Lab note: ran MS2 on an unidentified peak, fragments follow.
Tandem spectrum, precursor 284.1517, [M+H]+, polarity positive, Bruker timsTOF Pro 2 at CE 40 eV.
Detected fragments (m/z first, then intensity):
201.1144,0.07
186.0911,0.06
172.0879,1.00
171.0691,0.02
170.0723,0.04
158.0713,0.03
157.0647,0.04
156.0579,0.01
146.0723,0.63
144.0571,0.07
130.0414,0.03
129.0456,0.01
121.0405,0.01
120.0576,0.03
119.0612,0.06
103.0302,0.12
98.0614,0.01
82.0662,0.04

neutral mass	283.1433
precursor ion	C15H18N5O+
fragments	201.1144 C11H13N4+; 172.0879 C10H10N3+; 170.0723 C10H8N3+; 146.0723 C8H8N3+; 144.0571 C8H6N3+; 119.0612 C7H7N2+; 103.0302 C6H3N2+; 82.0662 C5H8N+
formula	C15H17N5O
rdbe	10
groups	tertiary amine, aniline nitrogen, nitrile, pyridine, piperazine
smiles	Cc1cc(CN2CCN(c3ccc(C#N)cn3)CC2)no1
name	6-{4-[(5-methyl-1,2-oxazol-3-yl)methyl]piperazin-1-yl}pyridine-3-carbonitrile
